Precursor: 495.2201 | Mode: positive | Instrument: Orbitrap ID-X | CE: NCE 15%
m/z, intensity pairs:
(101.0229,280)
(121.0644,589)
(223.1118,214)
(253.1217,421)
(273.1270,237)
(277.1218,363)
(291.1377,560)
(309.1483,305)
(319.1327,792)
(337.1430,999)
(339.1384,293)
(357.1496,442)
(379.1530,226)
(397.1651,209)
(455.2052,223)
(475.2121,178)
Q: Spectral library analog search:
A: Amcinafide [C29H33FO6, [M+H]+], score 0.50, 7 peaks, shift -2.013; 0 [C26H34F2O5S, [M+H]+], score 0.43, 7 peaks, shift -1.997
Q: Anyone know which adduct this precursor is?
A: [M+H]+
Q: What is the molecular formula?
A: C26H32F2O7
Q: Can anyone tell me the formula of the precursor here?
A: C26H33F2O7+
Q: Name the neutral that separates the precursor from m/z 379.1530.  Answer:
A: C3H10F2O2
Q: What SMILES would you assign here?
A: O=C(C)OCC(=O)C12OC(C)(C)OC1CC1C3CC(F)C4=CC(=O)C=CC4(C)C3(F)C(O)CC12C
Q: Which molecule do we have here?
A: fluocinonide
